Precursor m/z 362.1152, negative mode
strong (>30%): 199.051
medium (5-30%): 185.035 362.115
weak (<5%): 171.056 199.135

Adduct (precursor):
[M-H]-
Which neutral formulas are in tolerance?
C20H17N3O4 (+1.6 ppm), C16H21F3NO3P (+3.7 ppm), C10H23FN3O8P (+4.9 ppm), C14H22ClN3O6 (+7.6 ppm), C17H27ClFNS2 (-9.0 ppm); 100 CHNOPSFCl formulas within 10 ppm
What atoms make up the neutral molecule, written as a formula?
C20H17N3O4
Q: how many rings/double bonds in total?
14
What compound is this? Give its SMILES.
COc1cccc(CNC(=O)Cn2cnc3c(oc4ccccc43)c2=O)c1
Which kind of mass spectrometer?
Bruker timsTOF Pro 2
CE:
20 eV
Collision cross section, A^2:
189.1
